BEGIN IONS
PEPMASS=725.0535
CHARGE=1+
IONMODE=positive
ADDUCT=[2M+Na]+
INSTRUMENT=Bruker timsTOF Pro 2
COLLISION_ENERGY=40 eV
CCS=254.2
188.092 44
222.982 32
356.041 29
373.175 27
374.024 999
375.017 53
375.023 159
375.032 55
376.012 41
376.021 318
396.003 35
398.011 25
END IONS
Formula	C16H14ClNO4S
Smiles	c1cc(C(=O)N2CCOC(C(=O)O)C2)sc1-c1ccc(Cl)cc1
